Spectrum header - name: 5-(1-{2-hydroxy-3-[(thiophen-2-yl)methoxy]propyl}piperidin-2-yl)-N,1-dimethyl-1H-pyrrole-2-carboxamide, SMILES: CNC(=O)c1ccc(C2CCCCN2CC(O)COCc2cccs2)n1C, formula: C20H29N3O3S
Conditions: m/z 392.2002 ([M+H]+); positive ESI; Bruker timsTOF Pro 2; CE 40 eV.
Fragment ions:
97.011:999 134.097:25 147.104:30 148.113:53 160.112:27 203.076:21 205.135:24 229.056:37 242.062:22 244.117:220 270.094:175 288.107:21
CCS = 191.8
